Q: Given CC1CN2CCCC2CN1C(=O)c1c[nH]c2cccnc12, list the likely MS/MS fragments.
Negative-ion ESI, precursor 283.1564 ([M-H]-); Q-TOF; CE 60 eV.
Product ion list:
116.038=100 [C7H4N2-] 117.047=65 [C7H5N2-] 130.052=4 143.026=30 [C8H3N2O-] 186.065=4 [C10H8N3O-] 198.069=5 267.121=4 283.153=6
CCS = 170.3
